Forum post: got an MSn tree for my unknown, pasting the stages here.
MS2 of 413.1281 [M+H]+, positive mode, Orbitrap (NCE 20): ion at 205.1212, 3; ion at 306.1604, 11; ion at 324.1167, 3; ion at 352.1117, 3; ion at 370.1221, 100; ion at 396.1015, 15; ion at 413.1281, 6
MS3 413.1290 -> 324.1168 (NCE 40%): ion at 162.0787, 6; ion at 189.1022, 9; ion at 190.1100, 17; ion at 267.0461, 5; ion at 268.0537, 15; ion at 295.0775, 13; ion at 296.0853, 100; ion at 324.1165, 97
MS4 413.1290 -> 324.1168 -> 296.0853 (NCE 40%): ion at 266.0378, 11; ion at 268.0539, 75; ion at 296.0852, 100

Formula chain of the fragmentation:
C20H21N4O4S+ -(C2H3NO3)-> C18H18N3OS+ -(C2H4)-> C16H14N3OS+
Molecular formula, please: C20H20N4O4S. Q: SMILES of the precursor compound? CCn1c(=O)n(CC)c2cc(NC3=C(C(N)=O)S(=O)(=O)c4ccccc43)ccc21. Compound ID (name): 3-[(1,3-DIETHYL-2-OXO-2,3-DIHYDRO-1H-1,3-BENZIMIDAZOL-5-YL)AMINO]-1,1-DIOXO-1H-1-BENZOTHIOPHENE-2-CARBOXAMIDE.
